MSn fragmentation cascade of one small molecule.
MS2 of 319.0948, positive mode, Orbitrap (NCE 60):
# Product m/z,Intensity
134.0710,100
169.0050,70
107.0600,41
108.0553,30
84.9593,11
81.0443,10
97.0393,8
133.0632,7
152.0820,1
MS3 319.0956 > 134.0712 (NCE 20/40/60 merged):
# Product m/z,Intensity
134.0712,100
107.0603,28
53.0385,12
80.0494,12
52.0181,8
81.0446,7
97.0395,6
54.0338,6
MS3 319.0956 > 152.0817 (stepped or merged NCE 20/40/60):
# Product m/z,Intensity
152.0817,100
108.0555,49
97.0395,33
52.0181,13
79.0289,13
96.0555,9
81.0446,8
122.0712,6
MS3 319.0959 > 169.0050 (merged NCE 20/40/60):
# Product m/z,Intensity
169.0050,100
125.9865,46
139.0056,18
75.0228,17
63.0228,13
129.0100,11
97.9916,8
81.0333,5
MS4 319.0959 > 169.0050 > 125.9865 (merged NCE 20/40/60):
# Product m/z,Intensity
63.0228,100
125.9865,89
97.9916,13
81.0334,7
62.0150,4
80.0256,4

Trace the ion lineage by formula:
C15H16ClN4O2+ -(C8H8ClNO2)-> C7H8N3+
C15H16ClN4O2+ -(C7H10N4)-> C8H6ClO2+ -(C2H3O)-> C6H3ClO+
Adduct:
[M+H]+
Which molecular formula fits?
C15H15ClN4O2
Annotation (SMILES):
COc1ccc(Cl)cc1C(=O)NC1CN(c2cnccn2)C1
Identified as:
5-chloro-2-methoxy-N-[1-(pyrazin-2-yl)azetidin-3-yl]benzamide
